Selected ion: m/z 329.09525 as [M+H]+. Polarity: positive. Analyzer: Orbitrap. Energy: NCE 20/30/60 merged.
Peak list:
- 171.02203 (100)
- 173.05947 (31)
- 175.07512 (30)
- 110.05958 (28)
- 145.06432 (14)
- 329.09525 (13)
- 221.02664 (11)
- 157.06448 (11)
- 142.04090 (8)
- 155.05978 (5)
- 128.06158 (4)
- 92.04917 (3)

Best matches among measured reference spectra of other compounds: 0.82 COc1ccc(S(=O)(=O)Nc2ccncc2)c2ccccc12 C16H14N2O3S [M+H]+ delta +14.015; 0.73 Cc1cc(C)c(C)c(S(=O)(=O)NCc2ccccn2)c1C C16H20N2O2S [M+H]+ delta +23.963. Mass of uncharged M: 328.0882. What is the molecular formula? C17H16N2O3S. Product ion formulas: 221.02664 C11H9O3S+; 171.02203 C6H7N2O2S+; 145.06432 C10H9O+. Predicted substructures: methoxy; sulfonamide; benzene ring; pyridine. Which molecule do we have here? 4-methoxy-N-[(pyridin-2-yl)methyl]naphthalene-1-sulfonamide. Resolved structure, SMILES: c1(OC)ccc(S(=O)(=O)NCc2ccccn2)c2ccccc12.
